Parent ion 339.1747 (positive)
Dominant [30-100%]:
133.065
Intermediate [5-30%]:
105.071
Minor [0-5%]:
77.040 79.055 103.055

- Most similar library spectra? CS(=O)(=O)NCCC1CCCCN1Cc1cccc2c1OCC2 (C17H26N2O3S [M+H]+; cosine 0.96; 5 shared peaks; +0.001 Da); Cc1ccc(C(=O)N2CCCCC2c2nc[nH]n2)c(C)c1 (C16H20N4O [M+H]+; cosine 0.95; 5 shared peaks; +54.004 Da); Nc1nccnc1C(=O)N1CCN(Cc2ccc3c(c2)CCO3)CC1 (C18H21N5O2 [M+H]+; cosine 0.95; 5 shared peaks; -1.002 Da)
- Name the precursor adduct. [M+H]+
- So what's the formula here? C17H26N2O3S
- Functional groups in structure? amide, sulfonamide, benzene ring, piperidine
- Which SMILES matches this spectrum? CCc1ccc(C(=O)N2CCC(N(CC)S(C)(=O)=O)CC2)cc1
- Name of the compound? N-ethyl-N-[1-(4-ethylbenzoyl)piperidin-4-yl]methanesulfonamide
- MS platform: Bruker timsTOF Pro 2
- CE: 40 eV
- Collision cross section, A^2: 183.4
